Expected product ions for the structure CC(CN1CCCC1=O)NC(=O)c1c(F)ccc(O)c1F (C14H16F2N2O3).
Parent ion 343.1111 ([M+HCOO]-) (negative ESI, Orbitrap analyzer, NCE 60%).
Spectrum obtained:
strong (>30%): 89.003 109.009 129.015
medium (5-30%): 44.998 83.030
weak (<5%): 84.045 178.031
